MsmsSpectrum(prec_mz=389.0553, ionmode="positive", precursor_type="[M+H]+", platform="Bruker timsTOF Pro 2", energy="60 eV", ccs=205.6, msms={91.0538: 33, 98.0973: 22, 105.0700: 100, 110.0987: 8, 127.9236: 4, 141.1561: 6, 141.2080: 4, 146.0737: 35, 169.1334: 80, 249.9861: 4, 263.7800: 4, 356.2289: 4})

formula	C14H14F2N4O3S2
precursor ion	C14H15F2N4O3S2+
rdbe	9
smiles	Cc1cc(N2CCCS2(=O)=O)ccc1C(=O)Nc1nnc(C(F)F)s1
